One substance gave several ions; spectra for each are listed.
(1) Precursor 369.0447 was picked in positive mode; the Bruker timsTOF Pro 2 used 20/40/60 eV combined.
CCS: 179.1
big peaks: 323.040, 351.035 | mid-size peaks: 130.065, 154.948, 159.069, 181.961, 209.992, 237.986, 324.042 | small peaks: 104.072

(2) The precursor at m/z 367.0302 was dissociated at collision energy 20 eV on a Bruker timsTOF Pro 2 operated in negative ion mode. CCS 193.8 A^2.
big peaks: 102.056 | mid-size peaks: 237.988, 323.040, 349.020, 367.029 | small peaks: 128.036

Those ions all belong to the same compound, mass 368.0374 from 369.0447 as [M+H]+, 368.0375 from 367.0302 as [M-H]-.
- Molecular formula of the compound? C15H17BrN2O4
- Major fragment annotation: from the [M+H]+ precursor, 351.035 C15H16BrN2O3+; 323.040 C14H16BrN2O2+; 237.986 C10H9BrNO+; 181.961 C7H5BrN+; 130.065 C9H8N+
- Annotated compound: 2-{1-[1-(3-bromophenyl)-2-oxopyrrolidin-3-yl]-N-methylformamido}propanoic acid
- Structure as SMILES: CC(C(=O)O)N(C)C(=O)C1CCN(c2cccc(Br)c2)C1=O
